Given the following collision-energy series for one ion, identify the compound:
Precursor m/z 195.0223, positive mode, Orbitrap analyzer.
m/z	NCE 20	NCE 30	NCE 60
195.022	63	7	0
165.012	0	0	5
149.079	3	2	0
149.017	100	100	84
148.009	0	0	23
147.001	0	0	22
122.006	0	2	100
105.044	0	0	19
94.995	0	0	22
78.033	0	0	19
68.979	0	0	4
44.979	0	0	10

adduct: [M+H]+
fragments: 149.017 C7H5N2S+; 148.009 C7H4N2S+; 147.001 C7H3N2S+
formula: C8H6N2O2S
smiles: Cc1csc2c(C(=O)O)ncnc12
